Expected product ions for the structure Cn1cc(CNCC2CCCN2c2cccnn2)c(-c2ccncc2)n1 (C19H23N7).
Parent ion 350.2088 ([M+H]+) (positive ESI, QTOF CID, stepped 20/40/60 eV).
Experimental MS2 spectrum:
mass 104.050 i 0.06 | mass 117.058 i 0.05 | mass 118.065 i 0.03 | mass 131.061 i 0.10 | mass 145.077 i 0.06 | mass 155.061 i 0.04 | mass 156.056 i 0.02 | mass 156.069 i 0.03 | mass 157.064 i 0.13 | mass 162.103 i 0.16 | mass 170.071 i 0.02 | mass 171.080 i 0.06 | mass 172.088 i 1.00 | mass 191.130 i 0.04 | mass 350.209 i 0.26.
